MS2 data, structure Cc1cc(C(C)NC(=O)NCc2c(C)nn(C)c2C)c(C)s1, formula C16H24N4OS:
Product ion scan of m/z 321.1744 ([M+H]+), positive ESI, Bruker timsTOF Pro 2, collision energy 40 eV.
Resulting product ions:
- peak 166.0981 0.36 C8H12N3O+
- peak 139.0582 0.30 C8H11S+
- peak 123.0923 1.00 C7H11N2+
- peak 111.0923 0.27 C6H11N2+
- peak 111.0267 0.05 C6H7S+
- peak 109.0767 0.03 C6H9N2+
Collision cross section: 177.6
